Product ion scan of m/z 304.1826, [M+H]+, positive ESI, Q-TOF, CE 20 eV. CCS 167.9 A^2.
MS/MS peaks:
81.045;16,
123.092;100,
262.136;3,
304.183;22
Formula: C17H22FN3O
Smiles: C1(O)CC(c2ccc(F)cc2)N(Cc2ccnn2C(C)C)C1
